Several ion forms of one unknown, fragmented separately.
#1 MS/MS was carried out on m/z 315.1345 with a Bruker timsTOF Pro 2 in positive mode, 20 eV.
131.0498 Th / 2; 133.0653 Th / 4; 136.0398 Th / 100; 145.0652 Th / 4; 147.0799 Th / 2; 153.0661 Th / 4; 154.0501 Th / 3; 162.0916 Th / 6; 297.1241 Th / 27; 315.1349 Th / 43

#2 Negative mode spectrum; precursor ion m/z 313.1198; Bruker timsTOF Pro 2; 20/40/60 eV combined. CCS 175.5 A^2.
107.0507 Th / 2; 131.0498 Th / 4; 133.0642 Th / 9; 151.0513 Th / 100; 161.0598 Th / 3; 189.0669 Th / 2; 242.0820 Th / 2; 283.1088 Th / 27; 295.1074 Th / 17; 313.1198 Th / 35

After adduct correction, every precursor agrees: 314.1272 from 315.1345 as [M+H]+, 314.1271 from 313.1198 as [M-H]-.
{"formula": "C17H18N2O4", "fragments": "from the [M+H]+ precursor, 297.1241 C17H17N2O3+, 162.0916 C10H12NO+, 153.0661 C7H9N2O2+, 136.0398 C7H6NO2+, 133.0653 C9H9O+", "smiles": "COc1ncccc1C(=O)NC1(CO)COc2ccccc2C1", "name": "N-[3-(hydroxymethyl)-3,4-dihydro-2H-1-benzopyran-3-yl]-2-methoxypyridine-3-carboxamide"}
